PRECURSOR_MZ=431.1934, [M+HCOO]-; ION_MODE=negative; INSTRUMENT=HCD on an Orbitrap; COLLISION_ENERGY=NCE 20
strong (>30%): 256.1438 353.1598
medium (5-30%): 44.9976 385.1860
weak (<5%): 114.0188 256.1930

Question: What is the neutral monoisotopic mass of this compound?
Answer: 386.1954
Question: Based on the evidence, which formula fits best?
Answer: C20H26N4O4
Question: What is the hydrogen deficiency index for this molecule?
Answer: 10
Question: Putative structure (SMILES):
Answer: COC(=O)C(C)NC(=O)N1CCN(C(=O)CCc2c[nH]c3ccccc23)CC1
